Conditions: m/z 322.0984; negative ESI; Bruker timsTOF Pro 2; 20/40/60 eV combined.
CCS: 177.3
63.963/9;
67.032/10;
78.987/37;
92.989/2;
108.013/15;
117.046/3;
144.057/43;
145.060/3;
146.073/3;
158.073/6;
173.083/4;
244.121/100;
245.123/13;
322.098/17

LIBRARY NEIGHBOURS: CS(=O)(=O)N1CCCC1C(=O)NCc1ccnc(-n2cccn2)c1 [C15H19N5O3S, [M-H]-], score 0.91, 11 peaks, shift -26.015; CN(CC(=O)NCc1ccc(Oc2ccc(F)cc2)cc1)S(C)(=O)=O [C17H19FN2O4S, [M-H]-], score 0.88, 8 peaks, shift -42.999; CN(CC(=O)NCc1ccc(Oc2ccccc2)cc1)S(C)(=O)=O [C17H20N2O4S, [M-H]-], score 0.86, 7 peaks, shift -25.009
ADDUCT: [M-H]-
FORMULA: C13H17N5O3S
RDBE: 8
SMILES: CN(CC(=O)NCc1ccnc(-n2cccn2)c1)S(C)(=O)=O
NAME: 2-(N-methylmethanesulfonamido)-N-{[2-(1H-pyrazol-1-yl)pyridin-4-yl]methyl}acetamide
